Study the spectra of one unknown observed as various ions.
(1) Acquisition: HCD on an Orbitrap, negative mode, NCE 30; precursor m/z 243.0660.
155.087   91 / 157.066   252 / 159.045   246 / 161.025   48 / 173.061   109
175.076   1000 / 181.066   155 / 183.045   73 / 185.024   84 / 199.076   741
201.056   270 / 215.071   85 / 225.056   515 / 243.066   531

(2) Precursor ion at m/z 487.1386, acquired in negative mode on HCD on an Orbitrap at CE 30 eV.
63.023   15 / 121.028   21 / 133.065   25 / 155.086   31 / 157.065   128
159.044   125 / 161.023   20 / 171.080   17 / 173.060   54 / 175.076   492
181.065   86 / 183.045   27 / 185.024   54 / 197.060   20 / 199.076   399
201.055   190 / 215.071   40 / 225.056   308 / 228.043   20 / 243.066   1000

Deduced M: 244.0733 from 243.0660 as [M-H]-, 244.0729 from 487.1386 as [2M-H]-.
Q: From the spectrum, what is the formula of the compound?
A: C14H12O4
Q: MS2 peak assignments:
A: from the [2M-H]- precursor, 243.066 C14H11O4-, 225.056 C14H9O3-, 215.071 C13H11O3-, 199.076 C13H11O2-, 181.065 C13H9O-
Q: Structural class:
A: Stilbenes
Q: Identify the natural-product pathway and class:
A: Shikimates and Phenylpropanoids; Stilbenoids
Q: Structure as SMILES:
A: Oc1cc(O)cc(C=Cc2ccc(O)cc2O)c1
Q: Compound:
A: Oxyresveratrol
Q: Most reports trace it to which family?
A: Moraceae
